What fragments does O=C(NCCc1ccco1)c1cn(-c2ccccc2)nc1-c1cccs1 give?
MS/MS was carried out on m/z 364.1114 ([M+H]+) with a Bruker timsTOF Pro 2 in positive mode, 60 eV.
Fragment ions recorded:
30-100%: m/z 77.0387 [C6H5+], 95.0496 [C6H7O+], 104.0501, 122.0063, 150.0014, 197.0425, 253.0433 [C14H9N2OS+]
5-30%: m/z 67.0542 [C5H7+]
CCS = 187.7
